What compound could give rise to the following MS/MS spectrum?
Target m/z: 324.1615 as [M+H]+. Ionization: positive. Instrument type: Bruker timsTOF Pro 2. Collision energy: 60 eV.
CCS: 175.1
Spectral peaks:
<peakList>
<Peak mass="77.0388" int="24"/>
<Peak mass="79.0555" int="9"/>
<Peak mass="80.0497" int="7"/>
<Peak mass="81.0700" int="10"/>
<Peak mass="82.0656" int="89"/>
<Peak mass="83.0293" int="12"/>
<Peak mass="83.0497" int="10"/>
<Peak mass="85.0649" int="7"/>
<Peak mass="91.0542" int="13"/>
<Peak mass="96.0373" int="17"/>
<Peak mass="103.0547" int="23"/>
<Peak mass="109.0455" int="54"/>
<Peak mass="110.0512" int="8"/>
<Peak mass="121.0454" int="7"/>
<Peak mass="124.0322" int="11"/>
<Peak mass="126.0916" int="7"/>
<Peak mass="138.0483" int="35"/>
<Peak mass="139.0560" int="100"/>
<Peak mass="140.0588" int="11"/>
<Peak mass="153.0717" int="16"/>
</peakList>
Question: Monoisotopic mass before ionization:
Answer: 323.1533
Question: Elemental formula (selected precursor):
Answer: C17H23FNO4+
Question: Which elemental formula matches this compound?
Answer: C17H22FNO4
Question: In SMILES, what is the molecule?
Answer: COc1cccc(CCC(=O)N2CCC(CC(=O)O)CC2)c1F
